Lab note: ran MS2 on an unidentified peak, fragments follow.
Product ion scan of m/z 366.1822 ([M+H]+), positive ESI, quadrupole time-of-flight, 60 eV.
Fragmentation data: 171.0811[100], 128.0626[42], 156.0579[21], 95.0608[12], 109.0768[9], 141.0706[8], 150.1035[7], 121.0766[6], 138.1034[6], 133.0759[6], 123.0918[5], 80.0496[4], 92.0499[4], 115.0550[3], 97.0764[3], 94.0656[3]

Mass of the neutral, [M+H]+ basis: 366.1822 - 1.0073 = 365.1749 Da
Considering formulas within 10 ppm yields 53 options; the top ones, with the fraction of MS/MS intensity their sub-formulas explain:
C18H24FN3O4 -0.4 ppm, 100%
C14H23N9OS +0.8 ppm, 100%
C21H23N3O3 +2.7 ppm, 100%
C16H24ClN7O +5.0 ppm, 100%
Coverage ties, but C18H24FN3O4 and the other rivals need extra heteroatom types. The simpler C21H23N3O3 is right (+2.7 ppm; RDBE 12).
Key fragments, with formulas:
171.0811 C12H11O+, loss of C9H13N3O2
150.1035 C8H12N3+, loss of C13H12O3
141.0706 C11H9+, loss of C10H15N3O3
138.1034 C7H12N3+, loss of C14H12O3
133.0759 C8H9N2+, loss of C13H15NO3
128.0626 C10H8+, loss of C11H16N3O3
121.0766 C7H9N2+, loss of C14H15NO3
109.0768 C6H9N2+, loss of C15H15NO3
95.0608 C5H7N2+, loss of C16H17NO3
Fragmentation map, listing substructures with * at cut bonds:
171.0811 *Cc1cccc2ccc(OC)cc12
141.0706 *Cc1cccc2ccc(*)cc12
128.0626 *c1ccc2cccc(*)c2c1
95.0608 *C(*)c1cnn(C)c1
Formula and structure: C21H23N3O3; COc1ccc2cccc(CC(=O)NC3CCOC3c3cnn(C)c3)c2c1
